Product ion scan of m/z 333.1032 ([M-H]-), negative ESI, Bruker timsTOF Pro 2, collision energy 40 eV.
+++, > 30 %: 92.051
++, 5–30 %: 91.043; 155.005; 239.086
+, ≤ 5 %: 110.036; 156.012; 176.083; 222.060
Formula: C15H18N4O3S
Smiles: O=C(c1cc[nH]n1)N1CCCC(S(=O)(=O)Nc2ccccc2)C1
Name: N-phenyl-1-(1H-pyrazole-3-carbonyl)piperidine-3-sulfonamide
